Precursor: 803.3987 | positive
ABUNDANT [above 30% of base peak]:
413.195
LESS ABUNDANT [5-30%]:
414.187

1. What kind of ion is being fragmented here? [2M+Na]+
2. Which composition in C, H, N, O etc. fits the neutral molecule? C23H26N4O2
3. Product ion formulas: 413.195 C23H26N4NaO2+
4. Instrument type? Bruker timsTOF Pro 2
5. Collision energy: 20/40/60 eV combined
6. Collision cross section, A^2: 278.5
